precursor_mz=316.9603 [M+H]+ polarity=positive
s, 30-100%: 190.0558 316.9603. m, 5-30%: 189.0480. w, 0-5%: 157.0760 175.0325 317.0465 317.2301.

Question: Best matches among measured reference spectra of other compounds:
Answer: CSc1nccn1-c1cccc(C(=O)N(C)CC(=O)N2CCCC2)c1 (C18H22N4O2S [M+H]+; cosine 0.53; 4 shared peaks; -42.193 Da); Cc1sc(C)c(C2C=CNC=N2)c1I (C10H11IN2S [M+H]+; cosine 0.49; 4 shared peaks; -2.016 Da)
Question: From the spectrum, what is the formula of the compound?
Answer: C10H9IN2S
Question: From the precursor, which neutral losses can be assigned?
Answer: I (an iodine radical) to 190.0558, HI (hydrogen iodide) to 189.0480
Question: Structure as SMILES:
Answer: c1cc(-c2c(C)sc(C)c2I)ncn1
Question: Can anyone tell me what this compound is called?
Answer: 4-(4-iodo-2,5-dimethyl-3-thienyl)pyrimidine
Question: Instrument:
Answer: Orbitrap ID-X
Question: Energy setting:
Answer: 20% (normalized)
